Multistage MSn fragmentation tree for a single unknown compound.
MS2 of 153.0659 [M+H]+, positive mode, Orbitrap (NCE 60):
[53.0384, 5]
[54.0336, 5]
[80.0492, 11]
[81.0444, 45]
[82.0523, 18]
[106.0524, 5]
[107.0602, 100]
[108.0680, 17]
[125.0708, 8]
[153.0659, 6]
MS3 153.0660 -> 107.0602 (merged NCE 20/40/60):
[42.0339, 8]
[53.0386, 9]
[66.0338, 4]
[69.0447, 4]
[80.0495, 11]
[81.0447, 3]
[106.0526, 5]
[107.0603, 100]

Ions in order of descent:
C7H9N2O2+ -(CH2O2)-> C6H7N2+
1. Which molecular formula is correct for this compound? C7H8N2O2
2. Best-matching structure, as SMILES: O=C(O)C1CCc2nccn21
